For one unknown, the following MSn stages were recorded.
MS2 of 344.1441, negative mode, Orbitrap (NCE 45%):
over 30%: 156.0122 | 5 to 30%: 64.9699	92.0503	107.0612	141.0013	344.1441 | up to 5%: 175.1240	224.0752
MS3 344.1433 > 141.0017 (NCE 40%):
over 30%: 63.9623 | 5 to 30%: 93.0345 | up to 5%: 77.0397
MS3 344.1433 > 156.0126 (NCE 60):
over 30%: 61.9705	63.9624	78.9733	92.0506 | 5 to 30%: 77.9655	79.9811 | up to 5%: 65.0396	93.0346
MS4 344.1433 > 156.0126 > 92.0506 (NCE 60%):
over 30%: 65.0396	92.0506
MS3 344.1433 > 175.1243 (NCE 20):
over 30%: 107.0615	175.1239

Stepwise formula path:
C18H22N3O2S- -(C12H17N3)-> C6H5O2S-
C18H22N3O2S- -(C12H16N2)-> C6H6NO2S- -(O2S)-> C6H6N-
C18H22N3O2S- -(C7H7NO2S)-> C11H15N2-
Adduct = [M-H]-
Formula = C18H23N3O2S
Smiles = Cc1cc(N2CCC(CNS(=O)(=O)c3ccccc3)CC2)ccn1
